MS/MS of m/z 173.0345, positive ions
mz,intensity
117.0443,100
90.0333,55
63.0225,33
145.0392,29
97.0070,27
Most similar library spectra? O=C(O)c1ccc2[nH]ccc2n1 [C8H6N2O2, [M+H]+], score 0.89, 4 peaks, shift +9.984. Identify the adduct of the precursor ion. [M+H-H2O]+. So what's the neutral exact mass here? 190.0378. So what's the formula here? C9H6N2O3. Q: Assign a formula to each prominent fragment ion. 145.0392 C8H5N2O+, 117.0443 C7H5N2+. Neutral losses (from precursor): CO (carbon monoxide) to 145.0392. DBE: 8. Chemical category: Organoheterocyclic compounds > Diazanaphthalenes. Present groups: carboxylic acid; pyridine. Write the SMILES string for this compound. O=C(O)c1c[nH]c2ccncc2c1=O. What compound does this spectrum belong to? 4-HYDROXY-1,6-NAPHTHYRIDINE-3-CARBOXYLIC ACID. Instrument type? Orbitrap ID-X. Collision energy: NCE 60%.
